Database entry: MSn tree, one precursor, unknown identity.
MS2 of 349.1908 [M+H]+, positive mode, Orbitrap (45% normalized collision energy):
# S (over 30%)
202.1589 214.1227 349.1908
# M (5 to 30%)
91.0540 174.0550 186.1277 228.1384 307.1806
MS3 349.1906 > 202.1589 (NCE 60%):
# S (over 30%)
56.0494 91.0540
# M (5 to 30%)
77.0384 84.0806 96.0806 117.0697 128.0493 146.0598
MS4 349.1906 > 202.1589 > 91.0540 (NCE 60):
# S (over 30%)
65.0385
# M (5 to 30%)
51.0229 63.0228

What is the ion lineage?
C22H25N2O2+ -(C8H5NO2)-> C14H20N+ -(C7H13N)-> C7H7+
Formula: C22H24N2O2
Smiles: O=C1CC(N2CCC(Cc3ccccc3)CC2)C(=O)N1c1ccccc1
